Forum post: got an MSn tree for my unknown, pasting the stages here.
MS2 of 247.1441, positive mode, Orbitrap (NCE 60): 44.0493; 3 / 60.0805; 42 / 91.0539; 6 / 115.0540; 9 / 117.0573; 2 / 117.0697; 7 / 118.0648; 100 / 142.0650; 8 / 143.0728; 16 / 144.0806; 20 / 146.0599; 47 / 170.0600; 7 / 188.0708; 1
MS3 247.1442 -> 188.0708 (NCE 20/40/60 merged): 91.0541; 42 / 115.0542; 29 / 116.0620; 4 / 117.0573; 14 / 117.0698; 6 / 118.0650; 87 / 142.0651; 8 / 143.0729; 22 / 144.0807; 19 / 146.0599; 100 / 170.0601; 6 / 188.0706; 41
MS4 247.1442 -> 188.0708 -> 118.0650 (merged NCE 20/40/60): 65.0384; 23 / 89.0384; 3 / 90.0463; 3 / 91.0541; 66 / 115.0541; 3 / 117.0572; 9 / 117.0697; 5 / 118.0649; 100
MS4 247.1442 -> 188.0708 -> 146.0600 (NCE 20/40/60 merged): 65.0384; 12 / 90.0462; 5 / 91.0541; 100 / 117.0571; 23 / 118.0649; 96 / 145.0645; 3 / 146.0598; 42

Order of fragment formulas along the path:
C14H19N2O2+ -(C3H9N)-> C11H10NO2+ -(C3H2O2)-> C8H8N+
C14H19N2O2+ -(C3H9N)-> C11H10NO2+ -(C2H2O)-> C9H8NO+
ADDUCT: [M]+
FORMULA: C14H19N2O2+
SMILES: C[N+](C)(C)C(Cc1c[nH]c2ccccc12)C(=O)O
NAME: Hypaphorine
REPORTED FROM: Erythrina suberosa, Pisolithus tinctorius, Pisolithus arhizus, among others
